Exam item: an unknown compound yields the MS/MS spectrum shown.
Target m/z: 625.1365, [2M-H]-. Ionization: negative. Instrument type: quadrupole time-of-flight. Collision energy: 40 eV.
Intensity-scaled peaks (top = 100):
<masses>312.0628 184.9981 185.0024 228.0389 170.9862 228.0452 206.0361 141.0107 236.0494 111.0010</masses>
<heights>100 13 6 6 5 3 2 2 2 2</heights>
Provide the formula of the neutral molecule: C14H16ClNO5. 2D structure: COc1ccc(Cl)cc1C(=O)N1CCOC(CC(=O)O)C1.
